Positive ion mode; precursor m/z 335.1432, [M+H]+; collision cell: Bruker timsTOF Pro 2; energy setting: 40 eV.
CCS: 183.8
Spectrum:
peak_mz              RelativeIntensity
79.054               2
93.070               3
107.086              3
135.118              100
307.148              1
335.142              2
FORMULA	C17H22N2O3S
SMILES	COC(=O)Cc1csc(NC(=O)C23CC4CC(CC(C4)C2)C3)n1
NAME	methyl 2-[2-(adamantane-1-amido)-1,3-thiazol-4-yl]acetate
